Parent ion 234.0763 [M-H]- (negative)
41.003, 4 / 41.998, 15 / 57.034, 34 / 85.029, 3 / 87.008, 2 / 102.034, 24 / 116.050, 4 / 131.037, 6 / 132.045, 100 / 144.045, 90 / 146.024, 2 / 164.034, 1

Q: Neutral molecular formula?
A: C12H13NO4
Q: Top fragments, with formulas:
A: 144.045 C9H6NO-; 132.045 C8H6NO-; 102.034 C7H4N-; 57.034 C3H5O-; 41.998 CNO-
Q: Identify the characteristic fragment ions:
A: 41.998 = cyanate
Q: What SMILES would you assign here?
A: CC(O)(CN1Cc2ccccc2C1=O)C(=O)O
Q: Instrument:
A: Orbitrap ID-X
Q: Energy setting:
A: 60% (normalized)
